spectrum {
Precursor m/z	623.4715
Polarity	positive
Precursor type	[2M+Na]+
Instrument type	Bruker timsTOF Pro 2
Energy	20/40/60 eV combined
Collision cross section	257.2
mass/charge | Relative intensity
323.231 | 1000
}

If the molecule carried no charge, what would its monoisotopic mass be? 300.2413
What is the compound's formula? C16H32N2O3
